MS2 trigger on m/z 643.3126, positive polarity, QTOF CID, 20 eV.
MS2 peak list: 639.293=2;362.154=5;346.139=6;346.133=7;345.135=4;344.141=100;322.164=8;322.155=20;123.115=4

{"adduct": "[2M+H]+", "neutral_mass": "321.1511", "formula": "C16H23N3O2S", "groups": "lactam, thioether", "smiles": "C=CCC1(CSc2nnc(CN3CCCC3=O)o2)CCCC1", "name": "1-{[5-({[1-(prop-2-en-1-yl)cyclopentyl]methyl}sulfanyl)-1,3,4-oxadiazol-2-yl]methyl}pyrrolidin-2-one"}
